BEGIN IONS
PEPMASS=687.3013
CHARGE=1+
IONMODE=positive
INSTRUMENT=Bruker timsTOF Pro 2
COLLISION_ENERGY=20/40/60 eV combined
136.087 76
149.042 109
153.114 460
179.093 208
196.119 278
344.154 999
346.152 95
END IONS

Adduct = [2M+H]+
Formula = C17H21N5OS
Groups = urea; thioether; benzene ring
Smiles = n1nc(CNC(=O)NC2CCSc3ccccc32)n2c1CCCC2
